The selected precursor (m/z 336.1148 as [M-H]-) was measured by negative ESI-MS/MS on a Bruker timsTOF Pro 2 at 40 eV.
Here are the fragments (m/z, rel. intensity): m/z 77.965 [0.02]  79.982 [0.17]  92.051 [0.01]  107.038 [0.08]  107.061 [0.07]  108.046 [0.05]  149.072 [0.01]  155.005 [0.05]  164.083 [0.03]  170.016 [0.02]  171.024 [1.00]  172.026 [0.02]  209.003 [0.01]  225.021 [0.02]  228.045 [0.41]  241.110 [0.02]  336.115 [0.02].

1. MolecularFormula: C14H19N5O3S
2. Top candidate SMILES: Cc1ncc(S(N)(=O)=O)cc1C(=O)N(C)Cc1cnn(C)c1C
